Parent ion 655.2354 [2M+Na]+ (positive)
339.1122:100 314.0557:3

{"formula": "C17H17FN2O3", "instrument": "Bruker timsTOF Pro 2", "collision_energy": "40 eV", "ccs": "249.6"}
